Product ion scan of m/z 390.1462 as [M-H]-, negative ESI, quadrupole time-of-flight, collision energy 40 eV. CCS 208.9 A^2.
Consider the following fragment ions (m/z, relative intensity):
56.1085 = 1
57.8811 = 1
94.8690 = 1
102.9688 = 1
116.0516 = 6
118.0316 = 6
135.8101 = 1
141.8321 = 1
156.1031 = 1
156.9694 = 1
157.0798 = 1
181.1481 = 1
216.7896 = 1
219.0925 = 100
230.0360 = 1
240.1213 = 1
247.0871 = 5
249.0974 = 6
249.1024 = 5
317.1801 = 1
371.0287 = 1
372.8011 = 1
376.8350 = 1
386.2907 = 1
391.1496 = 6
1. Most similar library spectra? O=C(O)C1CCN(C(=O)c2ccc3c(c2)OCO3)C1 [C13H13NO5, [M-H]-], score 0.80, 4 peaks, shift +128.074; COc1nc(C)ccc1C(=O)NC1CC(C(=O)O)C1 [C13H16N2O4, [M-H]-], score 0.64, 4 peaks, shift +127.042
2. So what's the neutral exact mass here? 391.1532
3. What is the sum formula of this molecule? C22H21N3O4
4. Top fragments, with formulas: 219.0925 C15H11N2-
5. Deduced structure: COc1cccc(-c2nn(-c3ccccc3)cc2C(=O)N2CCC(C(=O)O)C2)c1
